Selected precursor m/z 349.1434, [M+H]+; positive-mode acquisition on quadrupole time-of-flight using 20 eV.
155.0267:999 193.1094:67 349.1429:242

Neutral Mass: 348.1353
Formula: C17H21ClN4O2
Fragments: 155.0267 C8H8ClO+
Groups: methoxy; tertiary amine; benzene ring; piperazine; pyrimidine; aryl chloride
Smiles: COc1ccc(CN2CCN(c3nccc(OC)n3)CC2)c(Cl)c1
